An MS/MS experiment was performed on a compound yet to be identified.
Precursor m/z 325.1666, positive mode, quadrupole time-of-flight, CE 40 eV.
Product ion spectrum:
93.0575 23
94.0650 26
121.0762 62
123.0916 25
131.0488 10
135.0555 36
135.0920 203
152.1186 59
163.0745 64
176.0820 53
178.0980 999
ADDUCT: [M+H]+
NEUTRAL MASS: 324.1586
PRECURSOR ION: C18H21N4O2+
FRAGMENTS: 178.0980 C9H12N3O+, 176.0820 C9H10N3O+, 152.1186 C8H14N3+, 135.0920 C8H11N2+, 135.0555 C7H7N2O+, 121.0762 C7H9N2+
FORMULA: C18H20N4O2
RDBE: 11
GROUPS: aniline nitrogen, urea, benzene ring, pyridine, furan
SMILES: CN(C)c1ccc(CNC(=O)NCc2cc3ccccc3o2)cn1
